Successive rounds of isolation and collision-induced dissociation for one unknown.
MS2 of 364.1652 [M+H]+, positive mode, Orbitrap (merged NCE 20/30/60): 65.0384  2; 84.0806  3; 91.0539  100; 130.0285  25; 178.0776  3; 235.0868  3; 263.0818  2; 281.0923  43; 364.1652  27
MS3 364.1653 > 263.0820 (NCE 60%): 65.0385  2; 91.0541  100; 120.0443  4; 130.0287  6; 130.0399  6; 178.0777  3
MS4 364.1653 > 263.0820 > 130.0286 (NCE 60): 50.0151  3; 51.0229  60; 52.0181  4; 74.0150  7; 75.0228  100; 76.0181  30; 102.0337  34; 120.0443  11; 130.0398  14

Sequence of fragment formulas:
C21H22N3O3+ -(C5H11NO)-> C16H11N2O2+ -(C8H7NO)-> C8H4NO+
FORMULA	C21H21N3O3
SMILES	CN(C(=O)c1nn(Cc2ccccc2)c(=O)c2ccccc12)C1CCOC1
